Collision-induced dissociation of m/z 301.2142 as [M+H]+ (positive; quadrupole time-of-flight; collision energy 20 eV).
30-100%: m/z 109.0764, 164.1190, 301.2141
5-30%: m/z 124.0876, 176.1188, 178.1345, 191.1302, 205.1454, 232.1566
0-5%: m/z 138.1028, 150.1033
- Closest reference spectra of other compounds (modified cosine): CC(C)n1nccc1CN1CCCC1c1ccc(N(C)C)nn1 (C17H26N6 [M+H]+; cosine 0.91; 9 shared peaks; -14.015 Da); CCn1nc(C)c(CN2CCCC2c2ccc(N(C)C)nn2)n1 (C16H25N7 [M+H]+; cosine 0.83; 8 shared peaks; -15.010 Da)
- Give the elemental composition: C16H24N6
- Equivalents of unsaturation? 8
- Output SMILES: CCn1nccc1CN1CCCC1c1ccc(N(C)C)nn1
